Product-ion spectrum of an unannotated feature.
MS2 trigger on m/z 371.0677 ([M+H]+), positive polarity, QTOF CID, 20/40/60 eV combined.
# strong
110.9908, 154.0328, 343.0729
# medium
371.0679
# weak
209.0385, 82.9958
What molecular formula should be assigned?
C16H13F3N2O3S
Structure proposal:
O=C1NCCN(C(=O)c2cccs2)C1c1ccc(OC(F)(F)F)cc1
